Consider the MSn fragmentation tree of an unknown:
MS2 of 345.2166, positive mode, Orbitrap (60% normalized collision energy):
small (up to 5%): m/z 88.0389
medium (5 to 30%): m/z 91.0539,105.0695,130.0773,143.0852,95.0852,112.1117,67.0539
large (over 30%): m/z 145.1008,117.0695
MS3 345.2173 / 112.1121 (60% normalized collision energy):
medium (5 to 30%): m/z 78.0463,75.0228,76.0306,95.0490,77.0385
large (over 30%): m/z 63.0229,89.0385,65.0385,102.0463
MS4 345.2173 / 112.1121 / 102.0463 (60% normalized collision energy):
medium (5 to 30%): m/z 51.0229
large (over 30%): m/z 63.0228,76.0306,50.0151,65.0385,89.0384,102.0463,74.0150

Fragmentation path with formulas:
C20H29N2O3+, minus C13H15NO3 gives C7H14N+
- What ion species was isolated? [M+H]+
- Composition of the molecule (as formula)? C20H28N2O3
- Suggested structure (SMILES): CC1CC(CO)CN(C(=O)C(=O)NC2CC(C)(C)c3ccccc32)C1
